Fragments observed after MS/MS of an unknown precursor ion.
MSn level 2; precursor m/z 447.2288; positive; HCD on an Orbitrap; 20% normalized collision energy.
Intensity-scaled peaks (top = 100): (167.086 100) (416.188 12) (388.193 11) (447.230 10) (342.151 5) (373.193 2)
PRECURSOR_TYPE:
[M+H]+
Which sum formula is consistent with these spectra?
C27H30N2O4
Structural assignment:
CCOC(=O)C12CCCC=C1N(Cc1ccc(-c3ccccc3)cc1)C(=O)C2CC(=O)NC
Identify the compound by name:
Fumarate hydratase-IN-1
